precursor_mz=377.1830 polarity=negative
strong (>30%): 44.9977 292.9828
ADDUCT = [M+HCOO]-
CANDIDATE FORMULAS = C17H24N4O3 (-0.1 ppm), C9H26ClFN8O2 (-1.0 ppm), C17H32O2S2 (+1.3 ppm), C16H28O7 (+3.9 ppm); 14 CHNOPSFCl formulas within 5 ppm
FORMULA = C17H24N4O3
SMILES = Cc1ccccc1OCC(O)Cn1cc(C(N)C2CCCO2)nn1
INSTRUMENT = Orbitrap ID-X
COLLISION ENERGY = NCE 15/20/60 merged
